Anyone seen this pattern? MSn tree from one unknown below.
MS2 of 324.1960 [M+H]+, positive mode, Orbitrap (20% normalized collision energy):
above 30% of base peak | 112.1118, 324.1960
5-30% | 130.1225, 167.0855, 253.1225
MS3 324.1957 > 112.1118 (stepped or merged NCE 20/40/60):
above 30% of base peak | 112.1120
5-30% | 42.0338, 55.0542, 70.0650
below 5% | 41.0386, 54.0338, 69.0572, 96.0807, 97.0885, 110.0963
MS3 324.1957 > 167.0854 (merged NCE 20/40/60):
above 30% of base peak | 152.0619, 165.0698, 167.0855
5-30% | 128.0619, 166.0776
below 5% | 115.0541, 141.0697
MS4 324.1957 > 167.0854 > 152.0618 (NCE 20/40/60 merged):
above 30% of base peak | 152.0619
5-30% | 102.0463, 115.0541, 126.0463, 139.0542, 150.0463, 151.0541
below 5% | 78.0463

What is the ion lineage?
C21H26NO2+ -(C14H12O2)-> C7H14N+
C21H26NO2+ -(C8H15NO2)-> C13H11+ -(CH3)-> C12H8+
Formula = C21H25NO2
Smiles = c1(C(C(=O)OC(C)CN2CCCC2)c2ccccc2)ccccc1
